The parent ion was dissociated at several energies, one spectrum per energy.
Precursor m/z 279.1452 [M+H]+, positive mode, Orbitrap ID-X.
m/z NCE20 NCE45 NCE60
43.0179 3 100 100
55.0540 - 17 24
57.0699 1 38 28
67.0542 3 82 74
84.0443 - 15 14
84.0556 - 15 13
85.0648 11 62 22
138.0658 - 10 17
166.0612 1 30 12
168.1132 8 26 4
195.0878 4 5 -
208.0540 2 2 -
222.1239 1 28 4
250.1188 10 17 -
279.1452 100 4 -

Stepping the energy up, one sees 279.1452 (C13H19N4O3+) lose its lead to 43.0179 (C2H3O+).
Question: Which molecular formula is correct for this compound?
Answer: C13H18N4O3
Question: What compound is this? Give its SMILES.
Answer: O=C1CC(C(=O)Nc2cnn(CC3CCCO3)c2)CN1
